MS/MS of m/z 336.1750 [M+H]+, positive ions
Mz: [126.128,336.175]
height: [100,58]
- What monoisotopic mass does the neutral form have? 335.1667
- Candidate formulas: C17H22F5N (+1.4 ppm), C17H25N3O2S (+2.9 ppm), C14H21N7O3 (-8.5 ppm); 35 CHNOPSFCl formulas within 10 ppm
- Which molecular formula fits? C17H25N3O2S
- Main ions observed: 126.128 C8H16N+
- Structure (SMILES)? NC(=O)CSc1ccccc1NC(=O)CN1CCCCCCC1
- Instrument: Bruker timsTOF Pro 2
- CE: stepped 20/40/60 eV
- CCS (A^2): 181.3
